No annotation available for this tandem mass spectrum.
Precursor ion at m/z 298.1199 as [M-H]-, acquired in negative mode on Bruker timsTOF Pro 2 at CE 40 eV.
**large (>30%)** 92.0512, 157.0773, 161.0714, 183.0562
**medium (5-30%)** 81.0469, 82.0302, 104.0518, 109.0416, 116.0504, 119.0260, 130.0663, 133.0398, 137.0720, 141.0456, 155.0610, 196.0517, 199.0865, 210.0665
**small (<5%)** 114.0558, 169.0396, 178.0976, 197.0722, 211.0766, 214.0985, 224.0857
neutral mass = 299.1270
precursor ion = C16H16N3O3-
fragments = 210.0665 C12H8N3O-; 196.0517 C11H6N3O-; 183.0562 C11H7N2O-; 161.0714 C9H9N2O-; 157.0773 C10H9N2-
formula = C16H17N3O3
rdbe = 10
groups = carboxylic acid; amide; benzene ring; pyrazole
smiles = Cc1c(C(=O)N(CC(=O)O)C2CC2)cnn1-c1ccccc1
name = 2-[N-cyclopropyl-1-(5-methyl-1-phenyl-1H-pyrazol-4-yl)formamido]acetic acid
